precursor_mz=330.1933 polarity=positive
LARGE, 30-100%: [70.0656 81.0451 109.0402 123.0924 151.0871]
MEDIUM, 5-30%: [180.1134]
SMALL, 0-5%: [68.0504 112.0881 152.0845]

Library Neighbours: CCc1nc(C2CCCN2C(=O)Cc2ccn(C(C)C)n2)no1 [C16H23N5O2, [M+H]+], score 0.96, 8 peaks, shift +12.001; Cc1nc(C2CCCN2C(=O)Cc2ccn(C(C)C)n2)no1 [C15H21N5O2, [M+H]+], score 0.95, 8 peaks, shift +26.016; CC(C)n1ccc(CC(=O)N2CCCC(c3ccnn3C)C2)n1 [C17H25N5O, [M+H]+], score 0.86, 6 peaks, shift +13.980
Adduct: [M+H]+
Neutral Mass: 329.1852
Candidate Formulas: C11H29Cl2N7 (-0.4 ppm), C17H23N5O2 (+2.6 ppm), C14H27ClF3N3 (+4.4 ppm), C14H29F2NO3S (+7.3 ppm), C14H27N5O2S (-7.7 ppm); 26 CHNOPSFCl formulas within 10 ppm
Formula: C17H23N5O2
Fragments: 123.0924 C7H11N2+; 81.0451 C4H5N2+; 70.0656 C4H8N+
Smiles: CC(C)n1ccc(CC(=O)N2CCCC2c2noc(C3CC3)n2)n1
Instrument: Bruker timsTOF Pro 2
Collision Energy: 40 eV
Ccs: 183.1
